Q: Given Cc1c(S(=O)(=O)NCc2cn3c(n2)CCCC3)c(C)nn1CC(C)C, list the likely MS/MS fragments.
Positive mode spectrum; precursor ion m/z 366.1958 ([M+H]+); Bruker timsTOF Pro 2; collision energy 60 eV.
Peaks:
intense, 30-100%: 135.092 [C8H11N2+]
moderate, 5-30%: 120.069 [C7H8N2+] 107.061 [C6H7N2+] 94.053 [C5H6N2+]
faint, 0-5%: 108.081 118.065 [C8H8N+] 80.050 [C5H6N+]
CCS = 195.0
